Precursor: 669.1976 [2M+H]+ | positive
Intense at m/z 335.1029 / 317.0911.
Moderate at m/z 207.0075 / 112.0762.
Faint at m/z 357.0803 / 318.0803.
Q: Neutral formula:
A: C14H14F4N2O3
Q: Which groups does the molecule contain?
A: amide, lactam, benzene ring, aryl fluoride
Q: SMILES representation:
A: O=C1CCCC(CNC(=O)c2c(F)ccc(OC(F)F)c2F)N1
Q: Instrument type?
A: Bruker timsTOF Pro 2
Q: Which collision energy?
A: stepped 20/40/60 eV
Q: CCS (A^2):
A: 232.6
